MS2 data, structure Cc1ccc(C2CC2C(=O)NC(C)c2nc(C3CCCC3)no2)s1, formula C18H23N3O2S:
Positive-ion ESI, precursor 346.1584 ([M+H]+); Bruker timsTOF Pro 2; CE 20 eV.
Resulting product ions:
data = [
    (110.060, 0.12, "C6H8NO+"),
    (111.092, 0.05, "C6H11N2+"),
    (132.057, 0.03),
    (137.043, 0.33, "C8H9S+"),
    (147.028, 0.02, "C9H7S+"),
    (150.014, 0.03),
    (165.038, 1.00, "C9H9OS+"),
    (167.035, 0.06),
    (182.130, 0.03, "C9H16N3O+"),
    (208.080, 0.11, "C11H14NOS+"),
    (248.140, 0.51, "C13H18N3O2+"),
    (346.158, 0.09, "C18H24N3O2S+")
]
Collision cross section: 191.1
